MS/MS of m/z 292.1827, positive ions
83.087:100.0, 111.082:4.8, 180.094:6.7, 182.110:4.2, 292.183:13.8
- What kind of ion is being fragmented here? [M+H]+
- Which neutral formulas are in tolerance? C13H23F2N3O2 (-1.4 ppm), C16H22FN3O (+2.5 ppm), C16H25N3S (-5.1 ppm), C9H19F2N9 (+7.8 ppm); 11 CHNOPSFCl formulas within 10 ppm
- Formula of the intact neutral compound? C16H22FN3O
- Which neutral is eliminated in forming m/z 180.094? C7H12O
- Deduced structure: CC1(C(=O)N2CCN(c3cccc(F)n3)CC2)CCCC1
- Instrument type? Bruker timsTOF Pro 2
- CE: 20 eV
- Collision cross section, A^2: 169.1
